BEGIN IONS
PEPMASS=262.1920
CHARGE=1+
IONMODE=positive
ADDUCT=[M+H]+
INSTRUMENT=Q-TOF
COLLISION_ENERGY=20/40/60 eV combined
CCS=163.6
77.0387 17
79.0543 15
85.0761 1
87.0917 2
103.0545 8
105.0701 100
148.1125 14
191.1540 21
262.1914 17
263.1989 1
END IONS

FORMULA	C15H23N3O
SMILES	Cc1ccccc1CN1CCN(C(=O)C(C)N)CC1
